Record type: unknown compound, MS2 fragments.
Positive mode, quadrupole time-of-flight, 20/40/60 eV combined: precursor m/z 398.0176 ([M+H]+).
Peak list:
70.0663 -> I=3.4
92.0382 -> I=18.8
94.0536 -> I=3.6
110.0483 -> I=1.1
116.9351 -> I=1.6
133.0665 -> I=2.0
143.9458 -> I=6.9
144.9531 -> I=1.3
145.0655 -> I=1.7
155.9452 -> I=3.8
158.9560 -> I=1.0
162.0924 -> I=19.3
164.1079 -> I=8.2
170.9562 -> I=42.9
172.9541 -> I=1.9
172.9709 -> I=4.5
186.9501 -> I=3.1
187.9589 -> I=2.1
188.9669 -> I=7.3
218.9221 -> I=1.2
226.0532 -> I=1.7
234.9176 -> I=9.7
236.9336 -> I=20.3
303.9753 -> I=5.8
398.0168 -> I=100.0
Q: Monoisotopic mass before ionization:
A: 397.0096
Q: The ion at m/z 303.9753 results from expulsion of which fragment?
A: C6H6O
Q: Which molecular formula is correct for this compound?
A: C15H16BrN3O3S
Q: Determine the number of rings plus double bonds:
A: 9
Q: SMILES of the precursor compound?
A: Nc1ncc(Br)cc1S(=O)(=O)N1CCC(Oc2ccccc2)C1
